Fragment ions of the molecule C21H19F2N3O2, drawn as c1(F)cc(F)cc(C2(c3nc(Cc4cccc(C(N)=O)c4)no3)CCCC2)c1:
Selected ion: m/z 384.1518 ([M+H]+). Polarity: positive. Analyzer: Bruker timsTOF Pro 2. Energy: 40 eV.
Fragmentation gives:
MZ|I(rel)|label
106.065|0.10|C7H8N+
127.036|0.94|C7H5F2+
131.061|0.03|C8H7N2+
133.076|0.06|C8H9N2+
134.060|0.50|C8H8NO+
144.045|0.03|C9H6NO+
181.083|0.36|C11H11F2+
203.067|0.17|
217.083|0.08|
242.079|0.05|
245.089|0.04|C14H11F2N2+
257.114|0.06|
269.114|0.04|
367.126|1.00|C21H17F2N2O2+
